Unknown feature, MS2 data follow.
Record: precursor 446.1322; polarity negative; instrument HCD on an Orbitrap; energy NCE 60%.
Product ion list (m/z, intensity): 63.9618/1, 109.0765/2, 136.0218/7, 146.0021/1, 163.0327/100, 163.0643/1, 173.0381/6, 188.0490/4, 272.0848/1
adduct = [M-H]-
formula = C20H25N5O3S2
smiles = Cc1ccc2nc(NC(=O)C3CCN(S(=O)(=O)c4cn(C(C)C)cn4)CC3)sc2c1
name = N-(6-METHYL-1,3-BENZOTHIAZOL-2-YL)-1-{[1-(PROPAN-2-YL)-1H-IMIDAZOL-4-YL]SULFONYL}PIPERIDINE-4-CARBOXAMIDE
